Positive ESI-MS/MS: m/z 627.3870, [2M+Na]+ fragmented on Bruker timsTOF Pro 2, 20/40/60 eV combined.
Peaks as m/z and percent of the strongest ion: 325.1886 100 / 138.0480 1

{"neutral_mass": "302.1994", "formula": "C18H26N2O2", "precursor_ion": "C36H52N4NaO4+", "fragments": "325.1886 C18H26N2NaO2+"}
